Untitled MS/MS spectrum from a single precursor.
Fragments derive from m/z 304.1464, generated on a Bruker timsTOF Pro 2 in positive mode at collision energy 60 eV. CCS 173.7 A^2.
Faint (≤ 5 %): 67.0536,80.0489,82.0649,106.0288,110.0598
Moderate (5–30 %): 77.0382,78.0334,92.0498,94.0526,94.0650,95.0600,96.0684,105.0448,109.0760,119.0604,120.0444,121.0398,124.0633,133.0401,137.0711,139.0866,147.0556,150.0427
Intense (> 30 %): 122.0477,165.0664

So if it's [M+H]+, the molecule itself is 304.1464 - 1.0073 = 303.1391 Da.
Of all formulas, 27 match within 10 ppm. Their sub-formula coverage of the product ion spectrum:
C9H18FN9S +0.4 ppm, 100%
C16H18FN3O2 +2.7 ppm, 100%
C11H19ClFN7 +5.5 ppm, 100%
C9H15F2N9O +7.8 ppm, 100%
Fragment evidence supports C16H18FN3O2 and C9H18FN9S equally; accepted formula C16H18FN3O2 at +2.7 ppm with RDBE 9.
Diagnostic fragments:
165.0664 C8H9N2O2+, loss of C8H10FN
150.0427 C7H6N2O2+, loss of C9H13FN
137.0711 C7H9N2O+, loss of C9H10FNO
122.0477 C6H6N2O+, loss of C10H13FNO
121.0398 C6H5N2O+, loss of C10H14FNO
Substructure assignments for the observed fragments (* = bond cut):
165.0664 *C(=O)Nc1cn(C)c(=O)cc1C
137.0711 *Nc1cn(C)c(=O)cc1C
Identified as Cc1cc(=O)n(C)cc1NC(=O)NCCc1ccccc1F (molecular formula C16H18FN3O2).
